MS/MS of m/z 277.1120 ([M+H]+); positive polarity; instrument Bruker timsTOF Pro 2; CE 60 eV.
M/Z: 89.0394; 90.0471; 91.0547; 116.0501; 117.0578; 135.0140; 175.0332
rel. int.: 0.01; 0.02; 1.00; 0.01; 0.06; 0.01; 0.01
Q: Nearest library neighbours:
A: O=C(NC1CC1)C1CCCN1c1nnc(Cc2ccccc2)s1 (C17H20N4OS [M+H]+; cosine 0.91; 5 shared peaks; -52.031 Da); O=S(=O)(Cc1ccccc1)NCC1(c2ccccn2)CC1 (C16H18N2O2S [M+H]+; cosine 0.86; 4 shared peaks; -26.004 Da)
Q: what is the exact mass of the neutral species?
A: 276.1045
Q: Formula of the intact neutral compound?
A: C13H16N4OS
Q: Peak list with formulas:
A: 91.0547 C7H7+
Q: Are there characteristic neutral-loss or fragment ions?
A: 91.0547 = benzyl/tropylium
Q: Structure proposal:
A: n1nc(Cc2ccccc2)sc1NCC(=O)NCC
